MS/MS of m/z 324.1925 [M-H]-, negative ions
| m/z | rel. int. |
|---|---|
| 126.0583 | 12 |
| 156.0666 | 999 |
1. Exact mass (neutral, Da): 325.2002
2. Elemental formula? C16H27N3O4
3. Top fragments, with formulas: 156.0666 C7H10NO3-
4. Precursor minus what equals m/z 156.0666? C9H16N2O
5. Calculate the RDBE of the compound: 5
6. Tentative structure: C1C2COCC2(C(=O)O)CN1C(=O)NCCN1CCC(C)(C)C1
7. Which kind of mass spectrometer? Bruker timsTOF Pro 2
8. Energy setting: 40 eV
9. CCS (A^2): 178.0
